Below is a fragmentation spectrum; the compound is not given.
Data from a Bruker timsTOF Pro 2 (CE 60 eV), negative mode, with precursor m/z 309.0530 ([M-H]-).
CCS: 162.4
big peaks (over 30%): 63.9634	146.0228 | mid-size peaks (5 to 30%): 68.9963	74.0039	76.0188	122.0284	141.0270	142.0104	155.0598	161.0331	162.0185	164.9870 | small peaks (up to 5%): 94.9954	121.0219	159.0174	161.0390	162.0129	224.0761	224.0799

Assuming [M-H]-, what neutral mass results? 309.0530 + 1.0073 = 310.0603 Da.
Mass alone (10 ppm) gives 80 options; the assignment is C11H13F3N2O3S, error +1.2 ppm, RDBE 5.
MS2 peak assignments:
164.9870 C5H2F3NS-, loss of C6H10NO3
146.0228 C6H3F3N-, loss of C5H9NO3S
74.0039 C5N-, loss of C6H12F3NO3S
68.9963 CF3-, loss of C10H12N2O3S
63.9634 O2S-, loss of C11H12F3N2O
Everything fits O=S(=O)(NC1CCCOC1)c1ccc(C(F)(F)F)nc1, a C11H13F3N2O3S molecule.
